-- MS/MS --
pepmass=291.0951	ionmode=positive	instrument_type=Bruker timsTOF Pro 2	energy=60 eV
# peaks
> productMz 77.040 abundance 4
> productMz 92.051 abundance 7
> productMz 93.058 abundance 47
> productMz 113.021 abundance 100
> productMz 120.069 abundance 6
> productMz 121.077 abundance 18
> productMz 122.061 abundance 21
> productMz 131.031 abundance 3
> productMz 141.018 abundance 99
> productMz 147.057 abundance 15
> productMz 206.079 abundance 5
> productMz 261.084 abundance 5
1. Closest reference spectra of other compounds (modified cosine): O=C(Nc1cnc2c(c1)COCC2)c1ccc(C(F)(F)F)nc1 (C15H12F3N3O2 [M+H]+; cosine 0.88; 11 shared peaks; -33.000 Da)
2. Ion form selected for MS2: [M+H]+
3. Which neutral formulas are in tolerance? C7H19FN4O3S2 (-1.5 ppm), C10H18N4O2S2 (+2.4 ppm), C15H12F2N2O2 (+3.9 ppm); 43 CHNOPSFCl formulas within 10 ppm
4. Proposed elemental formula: C15H12F2N2O2
5. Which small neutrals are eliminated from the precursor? CH2O (formaldehyde) to 261.084
6. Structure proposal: Fc1ccc(C(=O)Nc2cnc3c(c2)COCC3)cc1F
